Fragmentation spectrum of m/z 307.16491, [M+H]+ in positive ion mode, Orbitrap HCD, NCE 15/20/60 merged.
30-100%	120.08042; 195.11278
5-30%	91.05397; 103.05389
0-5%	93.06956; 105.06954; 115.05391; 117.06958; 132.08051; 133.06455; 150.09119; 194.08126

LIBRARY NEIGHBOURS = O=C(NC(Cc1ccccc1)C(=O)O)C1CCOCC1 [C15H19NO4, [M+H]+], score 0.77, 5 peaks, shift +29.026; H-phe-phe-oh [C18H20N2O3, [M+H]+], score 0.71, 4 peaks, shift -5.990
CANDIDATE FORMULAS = C16H22N2O4 (-1.1 ppm), C11H23ClN6O2 (+1.7 ppm), C16H28ClFS (-2.6 ppm), C11H22F4N2O3 (+3.2 ppm), C7H21F3N8S (+4.7 ppm); 13 CHNOPSFCl formulas within 5 ppm
FORMULA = C16H22N2O4
PRECURSOR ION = C16H23N2O4+
FRAGMENTS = 195.11278 C10H15N2O2+, 120.08042 C8H10N+, 103.05389 C8H7+, 93.06956 C7H9+, 91.05397 C7H7+
SMILES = NC(=O)C(O)C(Cc1ccccc1)NC(=O)OC1CCCC1
